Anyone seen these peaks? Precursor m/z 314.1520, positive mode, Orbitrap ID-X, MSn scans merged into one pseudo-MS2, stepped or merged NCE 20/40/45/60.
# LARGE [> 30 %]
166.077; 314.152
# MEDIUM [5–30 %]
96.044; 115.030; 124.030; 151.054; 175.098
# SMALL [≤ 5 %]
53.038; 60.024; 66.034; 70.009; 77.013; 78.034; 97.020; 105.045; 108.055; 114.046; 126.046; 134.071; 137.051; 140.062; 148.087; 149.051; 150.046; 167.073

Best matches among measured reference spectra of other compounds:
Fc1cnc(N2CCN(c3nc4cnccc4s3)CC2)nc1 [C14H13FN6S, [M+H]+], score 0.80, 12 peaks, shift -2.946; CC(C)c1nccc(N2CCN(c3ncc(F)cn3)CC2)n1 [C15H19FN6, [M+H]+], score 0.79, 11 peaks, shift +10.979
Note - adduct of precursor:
[M+H]+
Formula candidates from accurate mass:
C16H24ClNO3 (+0.8 ppm), C15H16FN7 (-1.3 ppm), C9H24ClN7OS (-1.4 ppm), C17H19F4N (-2.0 ppm), C12H25F2N3S2 (-3.4 ppm); 18 CHNOPSFCl formulas within 5 ppm
What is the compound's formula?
C15H16FN7
What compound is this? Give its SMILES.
Cc1cc(N2CCN(c3ncc(F)cn3)CC2)n2nccc2n1
